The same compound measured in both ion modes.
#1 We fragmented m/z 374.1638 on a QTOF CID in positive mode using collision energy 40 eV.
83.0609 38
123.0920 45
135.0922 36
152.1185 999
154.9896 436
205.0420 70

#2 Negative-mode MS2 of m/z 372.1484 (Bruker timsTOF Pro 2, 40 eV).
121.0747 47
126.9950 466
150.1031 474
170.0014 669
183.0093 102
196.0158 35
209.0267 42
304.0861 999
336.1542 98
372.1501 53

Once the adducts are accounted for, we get 373.1565 from 374.1638 as [M+H]+, 373.1557 from 372.1484 as [M-H]-.
formula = C20H24ClN3O2
fragments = from the [M+H]+ precursor, 205.0420 C12H10ClO+, 154.9896 C7H4ClO2+, 152.1185 C8H14N3+, 123.0920 C7H11N2+, 83.0609 C4H7N2+
smiles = O=C(c1cc(Cl)ccc1OC1CCCC1)N1CCCC(c2ccn[nH]2)C1
